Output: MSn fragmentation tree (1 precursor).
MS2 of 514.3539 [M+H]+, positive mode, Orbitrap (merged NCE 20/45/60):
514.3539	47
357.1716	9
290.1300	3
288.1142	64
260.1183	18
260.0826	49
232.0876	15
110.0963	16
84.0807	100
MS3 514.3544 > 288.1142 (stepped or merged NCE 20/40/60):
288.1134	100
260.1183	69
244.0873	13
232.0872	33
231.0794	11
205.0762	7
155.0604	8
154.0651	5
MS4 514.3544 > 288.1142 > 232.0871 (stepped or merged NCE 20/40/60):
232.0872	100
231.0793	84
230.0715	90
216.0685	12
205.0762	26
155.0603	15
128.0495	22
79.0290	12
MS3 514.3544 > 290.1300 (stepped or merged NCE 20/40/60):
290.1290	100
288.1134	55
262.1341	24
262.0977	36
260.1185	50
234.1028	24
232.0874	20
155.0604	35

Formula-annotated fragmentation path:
C32H44N5O+ -(C14H30N2)-> C18H14N3O+ -(C3H4O)-> C15H10N3+
C32H44N5O+ -(C14H28N2)-> C18H16N3O+
Predicted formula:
C32H43N5O
What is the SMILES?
CC(C)CCN(CCC(C)C)C(=O)c1ccc2nc(-c3ccc(C#N)cc3)c(CCCN3CCCC3)n2c1
